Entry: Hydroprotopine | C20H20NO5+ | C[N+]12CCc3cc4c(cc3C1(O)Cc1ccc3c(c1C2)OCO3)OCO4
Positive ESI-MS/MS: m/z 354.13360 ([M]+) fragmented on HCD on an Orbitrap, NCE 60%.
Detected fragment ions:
44.04950 = 8, 91.05418 = 9, 107.04906 = 9, 119.04909 = 8, 135.04406 = 13, 147.04406 = 6, 149.05969 = 35, 159.06780 = 9, 165.05463 = 10, 188.07064 = 100, 189.07829 = 86, 195.08053 = 9, 206.08117 = 13, 207.08062 = 9, 217.06497 = 8, 235.07558 = 11, 237.09113 = 5, 247.07549 = 22, 265.08598 = 6, 275.07046 = 17
